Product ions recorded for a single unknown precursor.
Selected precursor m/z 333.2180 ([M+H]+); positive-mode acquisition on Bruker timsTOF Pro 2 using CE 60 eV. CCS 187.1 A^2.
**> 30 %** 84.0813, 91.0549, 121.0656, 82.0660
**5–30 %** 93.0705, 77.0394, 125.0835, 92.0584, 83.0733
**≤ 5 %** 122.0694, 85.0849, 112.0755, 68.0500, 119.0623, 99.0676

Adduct [M+H]+ -> M = 333.2180 - 1.0073 = 332.2107 Da
The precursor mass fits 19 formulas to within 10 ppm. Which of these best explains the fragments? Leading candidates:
C12H28N8OS +0.1 ppm, 97%
C19H28N2O3 +2.2 ppm, 99%
C13H29N6O2P +5.3 ppm, 99%
C12H25FN8O2 +6.8 ppm, 99%
C14H26F2N6O -8.7 ppm, 97%
Tied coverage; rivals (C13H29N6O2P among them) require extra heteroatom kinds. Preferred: C19H28N2O3, +2.2 ppm, RDBE 7.
Working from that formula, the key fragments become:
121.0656 C8H9O+, loss of C11H20N2O2
93.0705 C7H9+, loss of C12H20N2O3
91.0549 C7H7+, loss of C12H22N2O3
84.0813 C5H10N+, loss of C14H19NO3; tetrahydropyridinium (piperidine type)
82.0660 C5H8N+, loss of C14H21NO3
Annotation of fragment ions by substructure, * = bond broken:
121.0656 *COc1ccc(C)cc1
93.0705 *c1ccc(C)cc1
91.0549 *c1ccc(C)cc1
84.0813 *C1CCN(*)CC1
Pretty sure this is N-[1-(3-methylbutanoyl)piperidin-4-yl]-2-(4-methylphenoxy)acetamide, C19H28N2O3, SMILES Cc1ccc(OCC(=O)NC2CCN(C(=O)CC(C)C)CC2)cc1.
